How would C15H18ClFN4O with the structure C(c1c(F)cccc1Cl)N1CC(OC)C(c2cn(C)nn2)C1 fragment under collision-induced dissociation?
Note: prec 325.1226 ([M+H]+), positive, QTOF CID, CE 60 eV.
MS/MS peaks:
```
80.0495 ... 17.0
82.0652 ... 5.7
83.0293 ... 4.2
94.0652 ... 12.3
107.0294 ... 18.6
107.0607 ... 18.5
108.0370 ... 12.2
111.0681 ... 4.6
116.9904 ... 6.6
121.0762 ... 9.8
143.0064 ... 100.0
```
